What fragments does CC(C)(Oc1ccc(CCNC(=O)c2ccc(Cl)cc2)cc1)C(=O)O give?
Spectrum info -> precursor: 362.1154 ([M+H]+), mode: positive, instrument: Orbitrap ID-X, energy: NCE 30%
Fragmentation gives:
over 30%: [121.0647 [C8H9O+]	138.9945 [C7H4ClO+]]
5 to 30%: [161.0961 [C11H13O+]	276.0789 [C15H15ClNO2+]	316.1099 [C18H19ClNO2+]]
up to 5%: [69.0335 [C4H5O+]	87.0440 [C4H7O2+]	207.1018 [C12H15O3+]]
